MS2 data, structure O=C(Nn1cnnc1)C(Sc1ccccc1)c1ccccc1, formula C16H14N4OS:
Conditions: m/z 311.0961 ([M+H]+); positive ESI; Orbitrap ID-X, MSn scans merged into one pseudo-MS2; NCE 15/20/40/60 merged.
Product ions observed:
(43.0291,13)
(51.0229,10)
(70.0398,100) <C2H4N3+>
(77.0385,31) <C6H5+>
(95.0490,39)
(104.0493,43) <C7H6N+>
(173.0821,82) <C9H9N4+>
(201.0768,33) <C10H9N4O+>
